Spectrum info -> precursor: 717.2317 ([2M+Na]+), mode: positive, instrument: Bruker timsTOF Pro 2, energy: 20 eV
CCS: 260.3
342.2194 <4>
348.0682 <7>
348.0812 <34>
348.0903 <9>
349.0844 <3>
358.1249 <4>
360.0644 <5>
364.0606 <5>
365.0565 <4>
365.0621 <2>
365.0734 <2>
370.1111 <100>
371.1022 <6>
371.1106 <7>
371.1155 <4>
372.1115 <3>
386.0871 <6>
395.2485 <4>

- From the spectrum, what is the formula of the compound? C16H18FN5OS
